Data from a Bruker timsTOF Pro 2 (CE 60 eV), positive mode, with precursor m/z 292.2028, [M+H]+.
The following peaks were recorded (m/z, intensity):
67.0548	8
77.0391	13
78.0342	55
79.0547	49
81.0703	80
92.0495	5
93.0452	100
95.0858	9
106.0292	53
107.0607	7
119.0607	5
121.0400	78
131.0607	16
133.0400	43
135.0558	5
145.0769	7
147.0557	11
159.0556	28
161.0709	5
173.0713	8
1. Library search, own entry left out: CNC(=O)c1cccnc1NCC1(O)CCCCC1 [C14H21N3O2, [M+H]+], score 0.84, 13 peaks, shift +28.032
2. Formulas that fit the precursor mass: C9H25N9S (+0.6 ppm), C14H30NO3P (-2.8 ppm), C16H25N3O2 (+2.9 ppm), C11H26ClN7 (+5.8 ppm), C11H23F2N7 (-9.5 ppm); 9 CHNOPSFCl formulas within 10 ppm
3. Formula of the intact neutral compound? C16H25N3O2
4. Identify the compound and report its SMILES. CNC(=O)c1cccnc1NCC1(O)CCCC(C)(C)C1
